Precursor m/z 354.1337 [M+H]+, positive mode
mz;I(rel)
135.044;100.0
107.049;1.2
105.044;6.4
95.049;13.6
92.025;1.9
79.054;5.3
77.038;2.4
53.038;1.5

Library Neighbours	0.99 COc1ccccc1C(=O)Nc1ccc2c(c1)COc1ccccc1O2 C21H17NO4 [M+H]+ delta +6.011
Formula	C20H19NO5
Precursor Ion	C20H20NO5+
Fragments	135.044 C8H7O2+; 95.049 C6H7O+; 79.054 C6H7+
Smiles	CCOC(=O)c1oc2cc(NC(=O)c3ccccc3OC)ccc2c1C
Instrument	Orbitrap ID-X
Collision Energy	60% (normalized)
